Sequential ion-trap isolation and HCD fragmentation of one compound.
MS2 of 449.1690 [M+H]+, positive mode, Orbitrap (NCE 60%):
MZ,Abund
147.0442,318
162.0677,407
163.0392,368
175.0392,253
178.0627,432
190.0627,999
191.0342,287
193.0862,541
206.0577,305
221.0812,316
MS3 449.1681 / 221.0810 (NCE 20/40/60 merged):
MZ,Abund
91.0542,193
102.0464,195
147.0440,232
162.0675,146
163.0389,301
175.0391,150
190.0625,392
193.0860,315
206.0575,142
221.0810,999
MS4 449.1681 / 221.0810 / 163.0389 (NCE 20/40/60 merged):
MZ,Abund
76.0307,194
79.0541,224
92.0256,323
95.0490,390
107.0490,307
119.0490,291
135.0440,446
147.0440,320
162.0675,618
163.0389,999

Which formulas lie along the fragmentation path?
C23H24F3N2O4+, minus C11H11F3N2 gives C12H13O4+, minus C3H6O gives C9H7O3+
{"formula": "C23H23F3N2O4", "smiles": "COc1cc(C=CC(=O)NCCn2c(C(F)(F)F)cc3ccccc32)cc(OC)c1OC", "name": "TG6-10-1"}
